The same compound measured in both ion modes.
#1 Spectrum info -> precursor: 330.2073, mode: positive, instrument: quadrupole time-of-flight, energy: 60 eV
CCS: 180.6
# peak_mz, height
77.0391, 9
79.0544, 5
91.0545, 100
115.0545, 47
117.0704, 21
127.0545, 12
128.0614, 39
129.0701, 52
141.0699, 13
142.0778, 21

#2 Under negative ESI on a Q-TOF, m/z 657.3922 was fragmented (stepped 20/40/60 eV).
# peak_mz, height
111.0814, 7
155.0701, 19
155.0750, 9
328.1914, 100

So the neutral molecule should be 329.2000 from 330.2073 as [M+H]+; 329.1997 from 657.3922 as [2M-H]-.
1. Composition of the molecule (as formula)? C20H27NO3
2. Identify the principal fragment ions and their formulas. from the [M+H]+ precursor, 142.0778 C11H10+; 129.0701 C10H9+; 128.0614 C10H8+; 115.0545 C9H7+; 91.0545 C7H7+
3. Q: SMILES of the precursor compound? CC(C)CC(CC(=O)O)C(=O)N1CC2CC(c3ccccc3)C2C1
